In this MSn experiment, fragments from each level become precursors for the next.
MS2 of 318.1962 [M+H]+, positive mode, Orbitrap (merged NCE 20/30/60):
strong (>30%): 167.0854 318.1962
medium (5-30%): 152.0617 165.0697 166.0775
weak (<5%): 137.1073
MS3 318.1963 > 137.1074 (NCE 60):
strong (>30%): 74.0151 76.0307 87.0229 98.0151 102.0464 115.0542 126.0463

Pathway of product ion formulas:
C21H24N3+ -(C13H11N)-> C8H13N2+
formula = C21H23N3
smiles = Cc1cnn(CC2CN(C(c3ccccc3)c3ccccc3)C2)c1
